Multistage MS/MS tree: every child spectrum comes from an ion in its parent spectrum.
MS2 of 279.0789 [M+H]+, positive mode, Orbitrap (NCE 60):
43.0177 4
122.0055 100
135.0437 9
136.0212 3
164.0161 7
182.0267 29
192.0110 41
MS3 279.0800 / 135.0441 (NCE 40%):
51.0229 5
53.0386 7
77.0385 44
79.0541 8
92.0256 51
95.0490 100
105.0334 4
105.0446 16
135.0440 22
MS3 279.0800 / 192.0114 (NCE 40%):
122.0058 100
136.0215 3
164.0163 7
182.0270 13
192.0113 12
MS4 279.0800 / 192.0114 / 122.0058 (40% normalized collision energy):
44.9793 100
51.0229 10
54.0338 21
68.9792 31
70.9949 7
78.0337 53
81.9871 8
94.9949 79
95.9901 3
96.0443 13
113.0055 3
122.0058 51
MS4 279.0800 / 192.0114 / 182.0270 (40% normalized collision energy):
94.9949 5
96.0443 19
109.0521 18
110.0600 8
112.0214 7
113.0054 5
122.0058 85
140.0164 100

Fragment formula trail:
C13H15N2O3S+, minus C4H9NO gives C9H6NO2S+, minus C3H2O2 gives C6H4NS+
- Formula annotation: C13H14N2O3S
- Give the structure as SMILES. CC1(O)CN(C(=O)c2ccc3c(c2)NC(=O)CS3)C1
